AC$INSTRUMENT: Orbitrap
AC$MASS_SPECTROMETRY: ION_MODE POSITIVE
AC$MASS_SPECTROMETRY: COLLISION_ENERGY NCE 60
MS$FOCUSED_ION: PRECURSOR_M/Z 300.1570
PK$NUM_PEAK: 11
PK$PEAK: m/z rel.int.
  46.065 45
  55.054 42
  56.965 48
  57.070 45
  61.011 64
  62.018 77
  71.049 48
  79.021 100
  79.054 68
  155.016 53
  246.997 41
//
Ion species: [M+Na]+. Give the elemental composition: C16H23NO3. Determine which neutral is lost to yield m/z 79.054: C10H16NNaO3. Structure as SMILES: CC(C)C(NC(=O)c1ccc(C(C)(C)C)cc1)C(=O)O.
